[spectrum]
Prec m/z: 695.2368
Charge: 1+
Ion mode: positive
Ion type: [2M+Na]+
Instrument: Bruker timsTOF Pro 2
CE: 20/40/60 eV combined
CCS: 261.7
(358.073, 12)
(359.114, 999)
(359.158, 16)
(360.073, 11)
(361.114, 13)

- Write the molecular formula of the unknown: C17H21ClN2O3
